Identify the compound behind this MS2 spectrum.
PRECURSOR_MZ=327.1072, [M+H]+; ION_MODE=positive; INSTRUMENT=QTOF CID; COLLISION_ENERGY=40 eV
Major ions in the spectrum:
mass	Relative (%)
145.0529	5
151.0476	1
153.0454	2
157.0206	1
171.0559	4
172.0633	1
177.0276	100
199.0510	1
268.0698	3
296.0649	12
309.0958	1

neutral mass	326.0991
precursor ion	C14H14F3N4O2+
fragments	296.0649 C13H9F3N3O2+; 268.0698 C12H9F3N3O+; 177.0276 C6H4F3N2O+
neutral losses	CH5N (methylamine) to 296.0649
formula	C14H13F3N4O2
rdbe	9
groups	amide, benzene ring, pyrazole, trifluoromethyl
name	N-[3-(methylcarbamoyl)phenyl]-1-(2,2,2-trifluoroethyl)-1H-pyrazole-4-carboxamide
smiles	CNC(=O)c1cccc(NC(=O)c2cnn(CC(F)(F)F)c2)c1
